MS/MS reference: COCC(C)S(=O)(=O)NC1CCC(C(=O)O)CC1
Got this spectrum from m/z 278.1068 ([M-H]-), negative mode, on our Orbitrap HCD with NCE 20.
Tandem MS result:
278.1060: 999
246.0798: 175
152.0380: 21
142.0867: 131
